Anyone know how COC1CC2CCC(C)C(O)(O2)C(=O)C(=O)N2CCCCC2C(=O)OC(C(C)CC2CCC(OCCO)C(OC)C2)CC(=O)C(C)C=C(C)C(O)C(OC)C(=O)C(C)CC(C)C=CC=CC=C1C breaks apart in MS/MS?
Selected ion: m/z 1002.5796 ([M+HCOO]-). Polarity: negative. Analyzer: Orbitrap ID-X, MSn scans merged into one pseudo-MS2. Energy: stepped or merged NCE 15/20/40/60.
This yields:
strong (>30%): 167.058 261.185 365.232
medium (5-30%): 69.034 [C4H5O-] 97.066 [C6H9O-] 101.060 [C5H9O2-] 121.065 [C8H9O-] 168.066
